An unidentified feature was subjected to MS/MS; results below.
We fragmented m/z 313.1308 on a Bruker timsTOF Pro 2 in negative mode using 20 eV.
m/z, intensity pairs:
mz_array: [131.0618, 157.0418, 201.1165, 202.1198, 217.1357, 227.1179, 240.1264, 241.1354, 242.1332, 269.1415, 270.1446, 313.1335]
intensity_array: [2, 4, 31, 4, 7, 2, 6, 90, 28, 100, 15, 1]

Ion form [M-H]-; neutral M computed as 313.1308 + 1.0073 = 314.1381.
10 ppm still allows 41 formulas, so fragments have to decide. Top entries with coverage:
C16H18N4O3 +0.6 ppm, 95%
C13H19FN4O4 -3.0 ppm, 94%
C12H22F3N2O2P +3.1 ppm, 93%
C11H18F4N4O2 +4.7 ppm, 93%
Taking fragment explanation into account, C16H18N4O3 ranks highest (+0.6 ppm; RDBE 10).
Fragment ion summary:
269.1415 C15H17N4O-, loss of carbon dioxide (CO2)
201.1165 C11H13N4-, loss of C5H4O3
157.0418 C9H5N2O-, loss of C7H12N2O2
Substructure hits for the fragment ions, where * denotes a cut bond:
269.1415 *c1cn(-c2ccc(NC(=O)CC(C)C3CC3)cc2)nn1
Output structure c1cc(-n2cc(C(=O)O)nn2)ccc1NC(=O)CC(C)C1CC1, formula C16H18N4O3.
